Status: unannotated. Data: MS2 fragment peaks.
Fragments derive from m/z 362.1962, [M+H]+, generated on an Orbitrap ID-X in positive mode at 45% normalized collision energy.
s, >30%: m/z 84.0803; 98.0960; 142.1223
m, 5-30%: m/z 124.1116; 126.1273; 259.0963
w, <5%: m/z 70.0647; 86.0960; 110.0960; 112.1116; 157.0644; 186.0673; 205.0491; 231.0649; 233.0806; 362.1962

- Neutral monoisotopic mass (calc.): 361.1889
- Deduce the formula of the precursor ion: C20H28NO5+
- How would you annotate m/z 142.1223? C8H16NO+
- Composition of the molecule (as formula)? C20H27NO5
- What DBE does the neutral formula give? 8
- Structural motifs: ester; alcohol; tertiary amine; benzene ring; piperidine; furan
- In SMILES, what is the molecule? CCOC(=O)c1oc2cccc(OCC(O)CN3CCCCC3)c2c1C
